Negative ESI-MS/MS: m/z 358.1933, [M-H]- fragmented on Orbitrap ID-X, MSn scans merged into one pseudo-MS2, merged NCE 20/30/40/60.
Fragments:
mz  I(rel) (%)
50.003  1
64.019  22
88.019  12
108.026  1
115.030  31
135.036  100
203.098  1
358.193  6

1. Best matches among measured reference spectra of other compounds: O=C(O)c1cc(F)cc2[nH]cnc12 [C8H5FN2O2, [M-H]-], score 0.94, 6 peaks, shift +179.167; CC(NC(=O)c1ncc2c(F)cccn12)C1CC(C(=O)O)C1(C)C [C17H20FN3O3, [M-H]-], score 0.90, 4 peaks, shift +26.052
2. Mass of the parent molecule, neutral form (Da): 359.2009
3. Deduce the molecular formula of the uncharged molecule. C20H26FN3O2
4. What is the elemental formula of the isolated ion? C20H25FN3O2-
5. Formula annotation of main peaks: 135.036 C7H4FN2-; 115.030 C7H3N2-; 64.019 C4H2N-
6. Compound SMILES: COC1CCCC1CNC(=O)C1CCN(c2ccc(C#N)cc2F)CC1
